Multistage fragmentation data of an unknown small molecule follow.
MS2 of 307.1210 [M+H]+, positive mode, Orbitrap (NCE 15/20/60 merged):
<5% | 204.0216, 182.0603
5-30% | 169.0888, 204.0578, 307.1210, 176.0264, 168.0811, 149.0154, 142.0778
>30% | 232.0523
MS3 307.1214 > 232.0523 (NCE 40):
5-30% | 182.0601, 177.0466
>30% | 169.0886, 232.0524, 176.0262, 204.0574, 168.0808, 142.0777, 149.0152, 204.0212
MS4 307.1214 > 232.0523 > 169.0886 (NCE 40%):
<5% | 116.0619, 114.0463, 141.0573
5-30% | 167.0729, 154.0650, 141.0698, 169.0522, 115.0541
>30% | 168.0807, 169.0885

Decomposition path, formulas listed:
C16H20ClN2O2+ -(C3H9NO)-> C13H11ClNO+ -(CClO)-> C12H11N+
1. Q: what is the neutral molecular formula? C16H19ClN2O2
2. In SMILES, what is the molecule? c1cc(Cl)ccc1-c1cc(C(=O)NCCOC)n(CC)c1
